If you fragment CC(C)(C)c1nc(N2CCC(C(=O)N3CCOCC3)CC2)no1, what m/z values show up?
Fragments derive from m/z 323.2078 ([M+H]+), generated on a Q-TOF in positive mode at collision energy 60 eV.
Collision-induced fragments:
'80.050' '26'
'82.066' '93'
'88.076' '43'
'92.050' '10'
'96.056' '8'
'98.035' '15'
'109.076' '18'
'114.055' '9'
'119.062' '9'
'152.082' '91'
'154.098' '100'
'180.114' '79'
'182.118' '16'
'193.121' '8'
'206.129' '16'
'208.146' '64'
CCS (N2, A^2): 182.8
